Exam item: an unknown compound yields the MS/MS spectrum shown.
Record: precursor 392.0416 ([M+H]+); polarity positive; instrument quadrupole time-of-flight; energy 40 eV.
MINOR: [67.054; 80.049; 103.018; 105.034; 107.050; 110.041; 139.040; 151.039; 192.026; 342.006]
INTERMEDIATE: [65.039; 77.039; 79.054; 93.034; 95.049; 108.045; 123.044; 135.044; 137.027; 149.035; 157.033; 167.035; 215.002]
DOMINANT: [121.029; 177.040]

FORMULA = C15H12F3NO6S
SMILES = COc1ccc(C(=O)O)cc1S(=O)(=O)Nc1ccccc1OC(F)(F)F
NAME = 4-methoxy-3-{[2-(trifluoromethoxy)phenyl]sulfamoyl}benzoic acid
